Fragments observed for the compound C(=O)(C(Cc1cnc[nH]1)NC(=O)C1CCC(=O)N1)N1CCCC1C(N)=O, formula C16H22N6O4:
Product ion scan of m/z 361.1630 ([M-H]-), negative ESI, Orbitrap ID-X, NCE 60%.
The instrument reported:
41.9982, 36%
58.0294, 23%
67.0298, 41%
108.0562, 52%
124.0399, 100%
132.0564, 30%
167.0458, 44%
